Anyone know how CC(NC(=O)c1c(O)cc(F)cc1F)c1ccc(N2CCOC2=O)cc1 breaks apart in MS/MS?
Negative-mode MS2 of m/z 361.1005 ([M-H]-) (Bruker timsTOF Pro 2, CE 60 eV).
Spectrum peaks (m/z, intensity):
peak 89.0040 / 81, peak 109.0103 / 17, peak 128.0079 / 3, peak 129.0161 / 100
